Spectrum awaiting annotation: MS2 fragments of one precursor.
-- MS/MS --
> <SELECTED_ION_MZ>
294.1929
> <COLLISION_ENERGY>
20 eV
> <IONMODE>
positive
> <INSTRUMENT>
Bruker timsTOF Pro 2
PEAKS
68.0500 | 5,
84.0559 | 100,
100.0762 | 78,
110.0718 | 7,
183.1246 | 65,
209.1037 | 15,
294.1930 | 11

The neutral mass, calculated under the [M+H]+ assumption, is 294.1929 - 1.0073 = 293.1856 Da.
Of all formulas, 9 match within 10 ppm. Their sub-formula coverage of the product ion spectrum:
C14H23N5O2 +1.5 ppm, 100%
C12H28N3O3P -4.1 ppm, 98%
C12H22F3N5 +9.9 ppm, 94%
We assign C14H23N5O2, which fits the MS/MS peaks best (+1.5 ppm; RDBE = 6).
What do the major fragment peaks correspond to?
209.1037 C9H13N4O2+, loss of C5H11N
183.1246 C8H15N4O+, loss of C6H9NO
110.0718 C5H8N3+, loss of C9H16N2O2
100.0762 C5H10NO+, loss of C9H14N4O
84.0559 C3H6N3+, loss of C11H18N2O2
68.0500 C4H6N+, loss of C10H18N4O2
The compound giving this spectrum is (2S,4R)-N-[(1R,2R)-2-ethylcyclopropyl]-4-methoxy-2-(4-methyl-4H-1,2,4-triazol-3-yl)pyrrolidine-1-carboxamide, C14H23N5O2, SMILES CCC1CC1NC(=O)N1CC(OC)CC1c1nncn1C.
